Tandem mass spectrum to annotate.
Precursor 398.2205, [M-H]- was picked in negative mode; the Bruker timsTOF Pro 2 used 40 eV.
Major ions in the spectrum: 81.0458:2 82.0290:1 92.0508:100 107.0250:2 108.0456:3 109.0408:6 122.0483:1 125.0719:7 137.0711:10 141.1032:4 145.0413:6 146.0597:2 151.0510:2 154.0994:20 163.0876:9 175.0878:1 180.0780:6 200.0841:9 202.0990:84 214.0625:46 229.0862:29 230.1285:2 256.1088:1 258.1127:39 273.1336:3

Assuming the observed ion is [M-H]-, M is 398.2205 + 1.0073 = 399.2278 Da.
Got 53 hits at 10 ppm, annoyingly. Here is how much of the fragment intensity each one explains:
C12H31FN9O3P +1.6 ppm, 94%
C21H29N5O3 +1.8 ppm, 100%
C16H30ClN9O +4.0 ppm, 100%
C15H30N9O2P +4.4 ppm, 88%
Candidate C21H29N5O3 preferred (+1.8 ppm, RDBE 10); candidates such as C16H30ClN9O achieve the same coverage only with more heteroatom kinds.
Key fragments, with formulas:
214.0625 C11H8N3O2-, loss of C10H20N2O
202.0990 C11H12N3O-, loss of C10H16N2O2
200.0841 C11H10N3O-, loss of C10H18N2O2
163.0876 C9H11N2O-, loss of C12H17N3O2
154.0994 C7H12N3O-, loss of C14H16N2O2
137.0711 C7H9N2O-, loss of C14H19N3O2
92.0508 C6H6N-, loss of C15H22N4O3
The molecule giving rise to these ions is c1(=O)c(NC(=O)CCNC(=O)NC2CCCCC2)c(C)n(C)n1-c1ccccc1 (C21H29N5O3).
